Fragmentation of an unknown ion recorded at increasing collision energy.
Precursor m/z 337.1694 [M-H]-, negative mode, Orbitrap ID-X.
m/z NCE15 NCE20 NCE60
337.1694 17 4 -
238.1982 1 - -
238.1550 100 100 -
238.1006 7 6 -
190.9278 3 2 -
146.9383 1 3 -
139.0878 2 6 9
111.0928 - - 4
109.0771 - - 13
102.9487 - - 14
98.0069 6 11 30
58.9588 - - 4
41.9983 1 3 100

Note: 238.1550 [C12H20N3O2-] is the top peak at low CE, replaced by 41.9983 [CNO-] once the energy is high.
So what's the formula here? C16H26N4O2S. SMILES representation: CC(C)(C)NC(=O)N1CCC(CNC(=O)Nc2cccs2)CC1.
